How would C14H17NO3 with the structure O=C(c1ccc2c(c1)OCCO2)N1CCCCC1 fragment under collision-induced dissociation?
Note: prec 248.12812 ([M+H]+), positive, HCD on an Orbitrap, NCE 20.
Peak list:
248.12839 100 C14H18NO3+
163.03903 23 C9H7O3+
112.07561 9 C6H10NO+
